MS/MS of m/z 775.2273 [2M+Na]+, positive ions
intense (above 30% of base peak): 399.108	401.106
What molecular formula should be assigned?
C19H21ClN2O4
Determine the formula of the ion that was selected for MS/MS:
C38H42Cl2N4NaO8+
MS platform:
Bruker timsTOF Pro 2
CE:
40 eV
Collision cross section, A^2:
259.2
